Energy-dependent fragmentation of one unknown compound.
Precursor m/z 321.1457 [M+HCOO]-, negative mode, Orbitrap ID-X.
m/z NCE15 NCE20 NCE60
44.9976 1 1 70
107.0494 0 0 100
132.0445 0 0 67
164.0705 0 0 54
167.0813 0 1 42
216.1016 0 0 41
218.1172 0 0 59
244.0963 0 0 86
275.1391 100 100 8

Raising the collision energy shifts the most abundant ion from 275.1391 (C15H19N2O3-) to 107.0494 (C7H7O-).
{"fragments": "275.1391 C15H19N2O3-; 244.0963 C14H14NO3-; 218.1172 C13H16NO2-; 216.1016 C13H14NO2-; 167.0813 C8H11N2O2-; 164.0705 C9H10NO2-; 132.0445 C8H6NO-; 107.0494 C7H7O-", "formula": "C15H20N2O3", "smiles": "CNC(=O)C1CCCCN1C(=O)c1ccc(C)c(O)c1", "name": "1-(3-hydroxy-4-methylbenzoyl)-N-methylpiperidine-2-carboxamide"}
